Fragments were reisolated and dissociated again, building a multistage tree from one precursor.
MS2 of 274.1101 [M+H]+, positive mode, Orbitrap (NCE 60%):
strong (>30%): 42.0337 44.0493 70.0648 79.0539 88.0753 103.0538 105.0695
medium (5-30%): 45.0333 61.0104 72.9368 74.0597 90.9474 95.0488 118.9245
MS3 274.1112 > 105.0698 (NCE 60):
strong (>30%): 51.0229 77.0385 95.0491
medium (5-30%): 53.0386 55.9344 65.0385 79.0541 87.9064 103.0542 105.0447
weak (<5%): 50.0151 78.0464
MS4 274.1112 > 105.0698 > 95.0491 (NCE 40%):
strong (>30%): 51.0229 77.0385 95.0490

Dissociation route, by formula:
C12H20NO4S+ -(C4H11NO4S)-> C8H9+
Question: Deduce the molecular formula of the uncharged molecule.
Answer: C12H19NO4S
Question: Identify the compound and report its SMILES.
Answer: c1c(C)ccc(S(=O)(=O)N(CCO)CCO)c1C
